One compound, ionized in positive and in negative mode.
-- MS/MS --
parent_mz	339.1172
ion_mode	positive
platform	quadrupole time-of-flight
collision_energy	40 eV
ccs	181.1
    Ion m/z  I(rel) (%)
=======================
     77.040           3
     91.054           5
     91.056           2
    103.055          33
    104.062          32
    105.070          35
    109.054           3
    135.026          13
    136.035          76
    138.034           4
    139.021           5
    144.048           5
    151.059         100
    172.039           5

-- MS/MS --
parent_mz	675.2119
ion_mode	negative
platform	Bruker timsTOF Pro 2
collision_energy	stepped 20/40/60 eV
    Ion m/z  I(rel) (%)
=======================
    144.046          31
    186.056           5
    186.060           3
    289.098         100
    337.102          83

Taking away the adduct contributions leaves 338.1099 from 339.1172 as [M+H]+, 338.1096 from 675.2119 as [2M-H]-.
{"formula": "C19H18N2O2S", "fragments": "from the [M+H]+ precursor, 151.059 C9H11S+, 136.035 C8H8S+, 105.070 C8H9+, 104.062 C8H8+, 103.055 C8H7+", "smiles": "CSCC(NC(=O)c1cc2ccccc2c(=O)[nH]1)c1ccccc1"}
